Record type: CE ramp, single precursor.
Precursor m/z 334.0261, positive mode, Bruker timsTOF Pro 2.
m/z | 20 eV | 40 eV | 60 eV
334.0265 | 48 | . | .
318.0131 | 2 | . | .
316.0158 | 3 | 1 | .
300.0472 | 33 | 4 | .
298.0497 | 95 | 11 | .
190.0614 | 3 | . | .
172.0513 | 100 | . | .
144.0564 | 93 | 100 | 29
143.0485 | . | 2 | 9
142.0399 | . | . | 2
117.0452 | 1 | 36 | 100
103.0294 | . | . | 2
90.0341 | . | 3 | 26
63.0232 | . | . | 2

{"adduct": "[M+H]+", "fragments": "298.0497 C14H9ClN5O+, 172.0513 C9H6N3O+, 144.0564 C8H6N3+, 90.0341 C6H4N+", "formula": "C14H9Cl2N5O", "smiles": "O=C(Nc1cncc(Cl)c1Cl)c1cccc(-n2cccn2)n1"}
